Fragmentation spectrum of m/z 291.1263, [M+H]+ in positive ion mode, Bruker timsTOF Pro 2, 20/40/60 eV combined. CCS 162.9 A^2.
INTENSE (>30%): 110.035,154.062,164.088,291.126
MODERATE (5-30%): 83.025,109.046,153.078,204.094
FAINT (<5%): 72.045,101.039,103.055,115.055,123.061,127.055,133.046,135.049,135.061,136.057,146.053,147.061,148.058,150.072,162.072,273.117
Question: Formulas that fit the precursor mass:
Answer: C14H15FN4O2 (+3.9 ppm), C8H17F3N4O4 (-4.0 ppm), C17H22S2 (+9.4 ppm); 30 CHNOPSFCl formulas within 10 ppm
Question: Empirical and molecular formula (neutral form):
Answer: C14H15FN4O2
Question: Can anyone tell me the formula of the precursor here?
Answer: C14H16FN4O2+
Question: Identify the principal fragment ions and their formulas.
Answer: 164.088 C10H11FN+; 154.062 C6H8N3O2+; 110.035 C4H4N3O+
Question: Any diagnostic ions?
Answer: 109.046 = fluorobenzyl
Question: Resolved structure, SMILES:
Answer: n1c(C(=O)N2CCOC(c3ccccc3F)C2)cnn1C
